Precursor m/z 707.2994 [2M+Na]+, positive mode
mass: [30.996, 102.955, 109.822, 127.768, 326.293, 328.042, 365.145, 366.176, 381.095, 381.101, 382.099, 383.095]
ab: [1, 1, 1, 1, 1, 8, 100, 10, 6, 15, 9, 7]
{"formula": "C17H21F3N2O2", "precursor_ion": "C34H42F6N4NaO4+", "fragments": "365.145 C17H21F3N2NaO2+", "groups": "amide, lactam, benzene ring, trifluoromethyl", "smiles": "CC(C)(CNC(=O)C1CCC(=O)NC1)c1cccc(C(F)(F)F)c1", "instrument": "Bruker timsTOF Pro 2", "collision_energy": "40 eV", "ccs": "243.3"}
